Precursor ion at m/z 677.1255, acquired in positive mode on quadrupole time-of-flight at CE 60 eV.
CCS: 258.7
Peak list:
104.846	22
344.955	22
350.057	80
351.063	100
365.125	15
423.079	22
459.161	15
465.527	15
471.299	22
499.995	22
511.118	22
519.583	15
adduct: [2M+Na]+
formula: C16H13N3O3S
smiles: O=C(Cc1cccs1)Nc1ccc(-n2ccc(C(=O)O)n2)cc1
name: 1-{4-[2-(thiophen-2-yl)acetamido]phenyl}-1H-pyrazole-3-carboxylic acid
